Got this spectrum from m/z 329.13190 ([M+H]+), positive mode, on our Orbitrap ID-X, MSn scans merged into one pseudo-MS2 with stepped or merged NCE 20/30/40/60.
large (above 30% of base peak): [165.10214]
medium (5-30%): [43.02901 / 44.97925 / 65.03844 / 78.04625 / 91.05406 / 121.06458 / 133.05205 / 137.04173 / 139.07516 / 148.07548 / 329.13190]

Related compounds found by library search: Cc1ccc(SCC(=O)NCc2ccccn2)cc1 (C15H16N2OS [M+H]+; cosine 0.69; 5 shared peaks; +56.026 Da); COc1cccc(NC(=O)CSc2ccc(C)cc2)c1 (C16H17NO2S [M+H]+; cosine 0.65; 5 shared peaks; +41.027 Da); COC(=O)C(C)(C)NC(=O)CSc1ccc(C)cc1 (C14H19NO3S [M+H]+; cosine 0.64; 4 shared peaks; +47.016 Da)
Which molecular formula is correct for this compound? C18H20N2O2S
Deduce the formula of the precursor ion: C18H21N2O2S+
Any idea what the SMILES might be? COc1cc(C=NNC(=O)CSc2ccccc2C)ccc1C
Putative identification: N'-(3-methoxy-4-methylbenzylidene)-2-[(2-methylphenyl)sulfanyl]acetohydrazide
